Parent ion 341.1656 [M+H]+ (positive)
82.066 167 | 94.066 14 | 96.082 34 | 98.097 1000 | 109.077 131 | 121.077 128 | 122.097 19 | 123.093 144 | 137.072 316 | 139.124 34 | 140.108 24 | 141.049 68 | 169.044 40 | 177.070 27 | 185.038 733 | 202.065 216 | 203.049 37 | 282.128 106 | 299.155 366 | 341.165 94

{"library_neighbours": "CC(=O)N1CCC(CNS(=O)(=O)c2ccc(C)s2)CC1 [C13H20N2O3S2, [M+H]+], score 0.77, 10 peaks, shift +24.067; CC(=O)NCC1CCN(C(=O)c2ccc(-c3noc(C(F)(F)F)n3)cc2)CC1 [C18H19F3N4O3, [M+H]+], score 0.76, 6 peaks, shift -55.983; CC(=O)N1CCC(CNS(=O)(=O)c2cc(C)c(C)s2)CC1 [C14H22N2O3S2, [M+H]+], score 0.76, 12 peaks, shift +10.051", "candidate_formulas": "C23H20N2O (+2.2 ppm), C21H25O2P (-2.6 ppm), C15H21F5N2O (+2.7 ppm), C15H24N4O3S (+4.2 ppm), C10H22F2N8OS (-6.5 ppm); 45 CHNOPSFCl formulas within 10 ppm", "formula": "C15H24N4O3S", "fragments": "299.155 C13H23N4O2S+; 282.128 C13H20N3O2S+; 137.072 C7H9N2O+; 123.093 C7H11N2+; 121.077 C7H9N2+; 109.077 C6H9N2+; 98.097 C6H12N+; 82.066 C5H8N+", "groups": "amide; sulfonamide; piperidine; imidazole", "smiles": "CC(=O)N1CCC(CNS(=O)(=O)c2cn3c(n2)CCCC3)CC1", "instrument": "Bruker timsTOF Pro 2", "collision_energy": "40 eV"}
